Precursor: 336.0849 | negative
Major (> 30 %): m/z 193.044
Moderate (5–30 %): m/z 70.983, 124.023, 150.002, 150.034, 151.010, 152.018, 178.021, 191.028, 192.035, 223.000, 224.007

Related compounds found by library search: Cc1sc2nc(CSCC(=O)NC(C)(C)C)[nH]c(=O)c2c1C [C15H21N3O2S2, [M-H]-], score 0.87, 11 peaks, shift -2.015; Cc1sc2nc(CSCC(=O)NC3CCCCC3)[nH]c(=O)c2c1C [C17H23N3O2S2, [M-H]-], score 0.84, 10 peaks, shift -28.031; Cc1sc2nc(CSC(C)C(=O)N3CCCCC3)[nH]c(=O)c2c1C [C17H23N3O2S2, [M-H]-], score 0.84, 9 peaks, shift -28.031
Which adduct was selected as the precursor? [M-H]-
Formula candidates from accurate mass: C8H21Cl2N5O5 (+0.6 ppm), C15H19N3O2S2 (+0.9 ppm), C13H24NO3PS2 (-4.0 ppm), C9H15F4N3O6 (+7.4 ppm); 83 CHNOPSFCl formulas within 10 ppm
Based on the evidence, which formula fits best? C15H19N3O2S2
Which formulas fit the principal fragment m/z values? 224.007 C9H8N2OS2-; 223.000 C9H7N2OS2-; 193.044 C9H9N2OS-; 192.035 C9H8N2OS-; 191.028 C9H7N2OS-; 178.021 C8H6N2OS-; 150.002 C7H4NOS-; 124.023 C6H6NS-
Give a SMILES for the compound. Cc1sc2nc(CSC(C)C(=O)NC3CC3)[nH]c(=O)c2c1C
State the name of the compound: N-cyclopropyl-2-[({5,6-dimethyl-4-oxo-3H,4H-thieno[2,3-d]pyrimidin-2-yl}methyl)sulfanyl]propanamide
Instrument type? Bruker timsTOF Pro 2
Which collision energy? 60 eV
CCS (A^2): 180.6
